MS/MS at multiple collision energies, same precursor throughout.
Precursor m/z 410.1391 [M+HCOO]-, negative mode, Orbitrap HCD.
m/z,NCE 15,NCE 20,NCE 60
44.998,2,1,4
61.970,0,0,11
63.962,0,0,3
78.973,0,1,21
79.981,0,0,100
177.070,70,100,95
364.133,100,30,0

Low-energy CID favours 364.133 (C17H22N3O4S-), whereas high-energy CID favours 79.981 (H2NO2S-).
Question: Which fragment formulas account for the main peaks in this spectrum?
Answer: 364.133 C17H22N3O4S-, 177.070 C6H13N2O2S-, 79.981 H2NO2S-, 78.973 HNO2S-, 61.970 NOS-
Question: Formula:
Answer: C17H23N3O4S
Question: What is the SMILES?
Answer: Cc1oc2ccccc2c1CNC(=O)N1CCC(CS(N)(=O)=O)CC1
